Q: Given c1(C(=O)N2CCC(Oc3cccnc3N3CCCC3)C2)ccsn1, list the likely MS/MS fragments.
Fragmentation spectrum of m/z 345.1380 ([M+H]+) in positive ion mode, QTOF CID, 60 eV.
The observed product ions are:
[(82.0292,24) "C4H4NO+"; (83.9908,26) "C3H2NS+"; (93.0451,2) "C5H5N2+"; (94.0290,7) "C5H4NO+"; (95.0365,3); (95.0609,3) "C5H7N2+"; (96.0450,4) "C5H6NO+"; (110.0480,2) "C5H6N2O+"; (111.0561,12); (111.9857,69) "C4H2NOS+"; (121.0400,6) "C6H5N2O+"; (123.0558,100) "C6H7N2O+"; (135.0560,9) "C7H7N2O+"; (137.0713,2) "C7H9N2O+"; (148.0632,3) "C8H8N2O+"; (161.0714,2) "C9H9N2O+"; (163.0874,50) "C9H11N2O+"; (165.1026,43) "C9H13N2O+"]
Ion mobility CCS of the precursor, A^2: 171.9
